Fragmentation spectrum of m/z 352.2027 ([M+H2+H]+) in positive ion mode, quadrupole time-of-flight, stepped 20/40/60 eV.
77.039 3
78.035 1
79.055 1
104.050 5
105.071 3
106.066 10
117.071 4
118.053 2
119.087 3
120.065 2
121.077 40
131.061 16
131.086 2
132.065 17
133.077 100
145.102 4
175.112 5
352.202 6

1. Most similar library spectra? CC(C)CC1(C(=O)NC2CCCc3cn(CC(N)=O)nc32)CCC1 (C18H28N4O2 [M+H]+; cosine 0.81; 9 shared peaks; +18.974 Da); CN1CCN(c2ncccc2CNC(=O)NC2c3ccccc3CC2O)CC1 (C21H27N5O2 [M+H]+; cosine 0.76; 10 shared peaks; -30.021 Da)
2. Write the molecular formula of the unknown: C21H23N3O2
3. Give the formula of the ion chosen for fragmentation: C21H26N3O2+
4. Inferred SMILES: Cc1ccc(C2(C(=O)NCc3cnn4ccccc34)CCOCC2)cc1
